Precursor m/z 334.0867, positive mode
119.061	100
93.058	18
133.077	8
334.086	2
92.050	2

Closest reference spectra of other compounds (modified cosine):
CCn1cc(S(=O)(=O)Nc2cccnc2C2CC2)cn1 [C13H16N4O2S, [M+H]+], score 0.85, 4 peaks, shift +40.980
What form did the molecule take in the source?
[M+H]+
Candidate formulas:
C15H15N3O4S (+3.3 ppm), C13H18ClFN3O2P (-4.5 ppm), C15H15F4NOS (-4.9 ppm), C11H21ClFNO5S (-5.6 ppm), C10H19ClF2N3O3P (-7.9 ppm); 80 CHNOPSFCl formulas within 10 ppm
Molecular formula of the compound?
C15H15N3O4S
Peak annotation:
133.077 C8H9N2+, 119.061 C7H7N2+, 93.058 C6H7N+
Structure, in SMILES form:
COC(=O)c1ccc(S(=O)(=O)N2c3ccncc3CC2C)cn1
Instrument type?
Bruker timsTOF Pro 2
Which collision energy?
40 eV
Collision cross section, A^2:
178.8
